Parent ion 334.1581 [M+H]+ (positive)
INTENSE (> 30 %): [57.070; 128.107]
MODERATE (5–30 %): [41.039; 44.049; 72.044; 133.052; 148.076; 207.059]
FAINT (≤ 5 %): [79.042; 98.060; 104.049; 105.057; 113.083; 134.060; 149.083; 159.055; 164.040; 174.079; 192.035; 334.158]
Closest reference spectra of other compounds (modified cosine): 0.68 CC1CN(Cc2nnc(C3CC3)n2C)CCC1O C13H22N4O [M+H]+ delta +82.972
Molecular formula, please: C17H23N3O2S
Which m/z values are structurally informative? 57.070 = butyl cation
Determine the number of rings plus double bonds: 8
Annotation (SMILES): COc1ccc(-c2cnc(SCCNC(=O)C(C)(C)C)[nH]2)cc1
MS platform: Orbitrap ID-X, MSn scans merged into one pseudo-MS2
Energy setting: merged NCE 20/30/40/60
